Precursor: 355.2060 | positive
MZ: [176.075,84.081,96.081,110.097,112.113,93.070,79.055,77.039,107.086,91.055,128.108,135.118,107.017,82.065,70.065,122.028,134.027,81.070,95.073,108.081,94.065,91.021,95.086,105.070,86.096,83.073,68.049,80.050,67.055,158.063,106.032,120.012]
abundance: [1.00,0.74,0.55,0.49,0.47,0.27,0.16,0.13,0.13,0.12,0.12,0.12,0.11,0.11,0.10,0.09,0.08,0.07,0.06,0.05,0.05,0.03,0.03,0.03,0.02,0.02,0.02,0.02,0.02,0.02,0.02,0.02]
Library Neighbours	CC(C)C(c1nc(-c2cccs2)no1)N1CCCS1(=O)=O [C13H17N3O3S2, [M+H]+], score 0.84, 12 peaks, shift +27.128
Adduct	[M+H]+
Candidate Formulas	C18H30N2O3S (+2.9 ppm), C17H32ClFO4 (+4.0 ppm), C16H27FN6S (-4.2 ppm), C20H28F2O3 (-5.4 ppm), C16H29F3N2OS (+9.8 ppm); 42 CHNOPSFCl formulas within 10 ppm
Formula	C18H30N2O3S
Fragments	176.075 C7H14NO2S+; 96.081 C6H10N+; 84.081 C5H10N+
Groups	amide, sulfonamide
Smiles	CC(C)C(C(=O)NC1CC2CC1C1CCCC21)N1CCCS1(=O)=O
Instrument	Bruker timsTOF Pro 2
Collision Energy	60 eV
Ccs	185.1
